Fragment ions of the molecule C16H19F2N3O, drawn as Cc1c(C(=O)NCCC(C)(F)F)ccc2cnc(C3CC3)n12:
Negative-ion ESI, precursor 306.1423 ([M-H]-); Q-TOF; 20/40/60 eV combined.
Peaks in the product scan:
mz,intensity,formula
144.069,44,C9H8N2-
145.077,34,C9H9N2-
170.085,513,C11H10N2-
171.093,759,C11H11N2-
214.099,211,C12H12N3O-
266.130,260,C16H16N3O-
286.136,999,C16H17FN3O-
306.143,566,C16H18F2N3O-
Collision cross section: 174.8
